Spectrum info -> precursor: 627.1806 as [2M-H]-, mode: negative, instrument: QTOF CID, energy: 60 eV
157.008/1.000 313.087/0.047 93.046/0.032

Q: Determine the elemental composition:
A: C13H18N2O5S
Q: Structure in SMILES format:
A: O=C(O)C(CNS(=O)(=O)c1cccnc1)C1CCOCC1
